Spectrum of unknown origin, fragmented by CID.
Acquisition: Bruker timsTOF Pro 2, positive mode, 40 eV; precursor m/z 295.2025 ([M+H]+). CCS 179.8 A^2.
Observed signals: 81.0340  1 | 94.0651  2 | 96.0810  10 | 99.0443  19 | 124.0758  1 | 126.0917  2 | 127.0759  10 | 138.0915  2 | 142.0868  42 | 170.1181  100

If [M+H]+ is correct, the neutral compound is 295.2025 - 1.0073 = 294.1952 Da.
There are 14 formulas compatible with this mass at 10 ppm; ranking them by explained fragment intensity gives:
C16H26N2O3 +3.0 ppm, 100%
C10H27N6O2P +6.5 ppm, 97%
C9H23FN8O2 +8.2 ppm, 97%
Fragment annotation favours C16H26N2O3, with a +3.0 ppm error and RDBE of 5.
Interpretation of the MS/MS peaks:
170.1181 C9H16NO2+, loss of C7H11NO
142.0868 C7H12NO2+, loss of C9H15NO
127.0759 C7H11O2+, loss of C9H16N2O
99.0443 C5H7O2+, loss of C11H20N2O
96.0810 C6H10N+, loss of C10H17NO3
Cleavage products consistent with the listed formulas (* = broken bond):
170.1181 *CN1CCC(C(=O)OCC)CC1
96.0810 *CN1CCC(*)CC1
The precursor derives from ethyl 1-[(5-tert-butyl-1,3-oxazol-2-yl)methyl]piperidine-4-carboxylate (C16H26N2O3), SMILES CCOC(=O)C1CCN(Cc2ncc(C(C)(C)C)o2)CC1.
